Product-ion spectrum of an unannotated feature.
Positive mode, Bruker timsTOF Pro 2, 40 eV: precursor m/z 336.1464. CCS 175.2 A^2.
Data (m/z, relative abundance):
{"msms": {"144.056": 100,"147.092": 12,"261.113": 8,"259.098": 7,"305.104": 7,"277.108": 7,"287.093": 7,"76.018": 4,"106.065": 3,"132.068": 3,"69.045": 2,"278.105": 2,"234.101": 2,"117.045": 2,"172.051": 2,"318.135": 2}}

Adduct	[M+H]+
Formula	C18H17N5O2
Smiles	CNC(=O)c1cccc(NC(=O)c2cc(-n3cccn3)ccn2)c1C
Name	N-[2-methyl-3-(methylcarbamoyl)phenyl]-4-(1H-pyrazol-1-yl)pyridine-2-carboxamide
